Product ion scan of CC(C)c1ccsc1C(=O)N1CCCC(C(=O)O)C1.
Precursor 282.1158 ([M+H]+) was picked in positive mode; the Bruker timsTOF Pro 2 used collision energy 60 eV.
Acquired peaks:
above 30% of base peak: 91.055 97.011 135.027 [C8H7S+]
5-30%: 85.011 [C4H5S+] 110.019 [C6H6S+] 111.027 [C6H7S+] 120.058 125.006 125.043 [C7H9S+] 134.019 [C8H6S+] 138.014 [C7H6OS+] 153.038 [C8H9OS+]
below 5%: 77.039 [C6H5+] 79.054 [C6H7+] 109.011 [C6H5S+] 110.990 [C5H3OS+]
